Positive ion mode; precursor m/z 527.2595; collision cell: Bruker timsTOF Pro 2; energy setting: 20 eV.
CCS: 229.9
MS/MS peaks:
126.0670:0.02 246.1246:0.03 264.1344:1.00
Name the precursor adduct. [2M+H]+
Determine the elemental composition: C13H17N3O3
Structure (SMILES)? Cc1c[nH]nc1C(=O)NC1CC2CC(C(=O)O)CC21
